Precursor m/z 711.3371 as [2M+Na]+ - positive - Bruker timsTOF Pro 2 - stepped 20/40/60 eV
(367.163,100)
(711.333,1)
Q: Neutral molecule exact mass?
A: 344.1736
Q: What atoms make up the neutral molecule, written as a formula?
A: C19H24N2O4
Q: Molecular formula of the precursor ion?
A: C38H48N4NaO8+
Q: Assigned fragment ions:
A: 367.163 C19H24N2NaO4+
